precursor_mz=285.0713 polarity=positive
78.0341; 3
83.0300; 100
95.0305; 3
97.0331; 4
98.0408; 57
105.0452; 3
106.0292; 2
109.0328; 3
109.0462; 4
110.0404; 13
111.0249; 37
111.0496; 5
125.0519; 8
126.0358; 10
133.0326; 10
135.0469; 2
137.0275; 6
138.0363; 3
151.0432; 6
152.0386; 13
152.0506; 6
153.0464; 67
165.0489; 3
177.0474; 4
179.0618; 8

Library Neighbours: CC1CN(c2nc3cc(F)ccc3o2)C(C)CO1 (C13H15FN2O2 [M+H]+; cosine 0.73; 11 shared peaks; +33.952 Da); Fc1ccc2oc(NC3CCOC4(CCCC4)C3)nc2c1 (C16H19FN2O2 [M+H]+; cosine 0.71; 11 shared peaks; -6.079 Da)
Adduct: [M+H]+
Neutral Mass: 284.0631
Formula: C12H13FN2O3S
Fragments: 179.0618 C9H8FN2O+, 153.0464 C7H6FN2O+, 133.0326 C5H9O2S+, 125.0519 C6H6FN2+, 110.0404 C6H5FN+, 109.0462 C7H6F+
Smiles: N(c1nc2ccc(F)cc2o1)C1CS(=O)(=O)CC1C
Instrument: Bruker timsTOF Pro 2
Collision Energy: 60 eV
